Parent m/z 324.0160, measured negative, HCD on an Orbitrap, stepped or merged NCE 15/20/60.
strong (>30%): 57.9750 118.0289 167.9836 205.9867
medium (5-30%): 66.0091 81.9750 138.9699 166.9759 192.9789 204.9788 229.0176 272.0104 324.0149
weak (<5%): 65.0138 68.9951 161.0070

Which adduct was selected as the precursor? [M-H]-
Formula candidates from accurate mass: C11H17Cl2N3S2 (-2.5 ppm), C12H6F3N5OS (-3.8 ppm), C14H9F2NO4S (+3.8 ppm); 48 CHNOPSFCl formulas within 5 ppm
Provide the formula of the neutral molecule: C12H6F3N5OS
Resolved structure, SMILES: FC(F)(F)c1nnc2sc(Cc3noc4ccccc34)nn12
